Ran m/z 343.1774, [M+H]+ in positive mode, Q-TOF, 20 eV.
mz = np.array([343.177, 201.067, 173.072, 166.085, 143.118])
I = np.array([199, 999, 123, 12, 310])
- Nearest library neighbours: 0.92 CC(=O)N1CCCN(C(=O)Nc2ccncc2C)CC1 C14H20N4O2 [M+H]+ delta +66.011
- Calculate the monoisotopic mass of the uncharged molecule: 342.1692
- Candidate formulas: C11H28ClN6O2P (+0.4 ppm), C18H22N4O3 (+2.7 ppm), C16H24F2N4S (+3.4 ppm); 47 CHNOPSFCl formulas within 10 ppm
- Which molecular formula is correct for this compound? C18H22N4O3
- SMILES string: Cc1cccc2c(=O)n(CC(=O)N3CC(C(N)=O)CCC3C)cnc12
